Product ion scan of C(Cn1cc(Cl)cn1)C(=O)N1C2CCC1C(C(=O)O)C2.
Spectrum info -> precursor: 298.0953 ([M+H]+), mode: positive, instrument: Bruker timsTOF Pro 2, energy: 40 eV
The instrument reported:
strong (>30%): 124.0762 142.0869 178.0872 196.0971
medium (5-30%): 157.0166 72.0443 79.0544 80.0495 150.0919 107.0497 81.0700 111.0443 136.0763 68.0497 96.0810
weak (<5%): 97.0653 83.0493 77.0388 82.0656
